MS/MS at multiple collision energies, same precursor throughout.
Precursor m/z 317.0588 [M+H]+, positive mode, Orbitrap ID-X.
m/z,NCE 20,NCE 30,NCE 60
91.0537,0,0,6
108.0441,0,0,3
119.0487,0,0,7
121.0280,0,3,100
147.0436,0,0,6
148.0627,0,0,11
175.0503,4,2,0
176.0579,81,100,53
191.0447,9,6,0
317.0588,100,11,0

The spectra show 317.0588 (C15H13N2O4S+) as the strongest signal at low energy, with 121.0280 (C7H5O2+) taking its place at high energy.
Fragments: 176.0579 C9H8N2O2+; 148.0627 C8H8N2O+; 121.0280 C7H5O2+
Formula: C15H12N2O4S
Smiles: c1cccc2c1OC(CS(=O)(=O)c1ccccc1)=NNC2=O
